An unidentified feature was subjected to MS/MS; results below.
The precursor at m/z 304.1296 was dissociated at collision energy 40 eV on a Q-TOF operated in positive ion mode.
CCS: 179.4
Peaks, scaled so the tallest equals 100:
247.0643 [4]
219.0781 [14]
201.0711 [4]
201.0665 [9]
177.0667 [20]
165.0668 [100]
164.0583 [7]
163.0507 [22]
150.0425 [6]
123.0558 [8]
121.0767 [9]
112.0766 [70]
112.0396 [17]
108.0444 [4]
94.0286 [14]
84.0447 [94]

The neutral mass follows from [M+H]+ as 304.1296 - 1.0073 = 303.1223 Da.
Mass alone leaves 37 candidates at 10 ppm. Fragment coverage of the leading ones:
C15H17N3O4 +1.4 ppm, 98%
C10H18ClN7O2 +4.2 ppm, 88%
C9H18N7O3P +4.8 ppm, 98%
C13H16F3N3O2 +9.4 ppm, 92%
Tied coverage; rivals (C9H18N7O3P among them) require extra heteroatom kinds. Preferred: C15H17N3O4, +1.4 ppm, RDBE 9.
Here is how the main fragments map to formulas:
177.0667 C9H9N2O2+, loss of C6H9NO2
165.0668 C8H9N2O2+, loss of C7H9NO2
163.0507 C8H7N2O2+, loss of C7H11NO2
112.0766 C6H10NO+, loss of C9H8N2O3
112.0396 C5H6NO2+, loss of C10H12N2O2
94.0286 C5H4NO+, loss of C10H14N2O3
84.0447 C4H6NO+, loss of C11H12N2O3
The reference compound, CCN1CC(C(=O)Nc2ccc3c(c2)oc(=O)n3C)CC1=O, has the formula C15H17N3O4.
